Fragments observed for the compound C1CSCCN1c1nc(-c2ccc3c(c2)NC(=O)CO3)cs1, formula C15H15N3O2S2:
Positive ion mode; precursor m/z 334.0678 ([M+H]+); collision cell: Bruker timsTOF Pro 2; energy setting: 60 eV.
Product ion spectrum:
m/z	Intensität	Zuordnung
121.0112	0.89
134.0606	0.33	C8H8NO+
144.0452	0.45
149.0062	0.86
162.0554	0.34
164.0172	0.42
173.0479	0.72
176.0171	0.80	C9H6NOS+
189.0487	0.39	C10H9N2S+
203.0282	0.74	C10H7N2OS+
205.0201	0.80
205.0439	0.35	C10H9N2OS+
217.0438	1.00	C11H9N2OS+
232.0546	0.48	C11H10N3OS+
246.0708	0.66	C12H12N3OS+
260.0497	0.59	C12H10N3O2S+
